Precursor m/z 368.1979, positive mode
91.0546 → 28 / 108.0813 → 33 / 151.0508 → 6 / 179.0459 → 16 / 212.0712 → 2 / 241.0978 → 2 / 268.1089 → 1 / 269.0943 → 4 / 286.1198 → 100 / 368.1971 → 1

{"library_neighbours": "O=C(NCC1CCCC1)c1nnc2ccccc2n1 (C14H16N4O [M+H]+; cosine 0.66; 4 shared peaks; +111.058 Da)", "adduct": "[M+H]+", "neutral_mass": "367.1896", "formula": "C21H25N3O3", "fragments": "286.1198 C15H16N3O3+, 108.0813 C7H10N+, 91.0546 C7H7+", "smiles": "O=C(CNC(=O)c1ccnc(OC2CCCCC2)c1)NCc1ccccc1", "instrument": "Bruker timsTOF Pro 2", "collision_energy": "20 eV", "ccs": "206.0"}
